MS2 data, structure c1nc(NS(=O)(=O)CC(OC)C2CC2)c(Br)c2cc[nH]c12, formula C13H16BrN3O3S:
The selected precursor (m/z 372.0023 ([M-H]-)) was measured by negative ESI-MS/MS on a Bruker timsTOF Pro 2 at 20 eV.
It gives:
339.976	100;
372.002	68;
163.043	31;
208.959	14;
131.017	4;
146.035	2
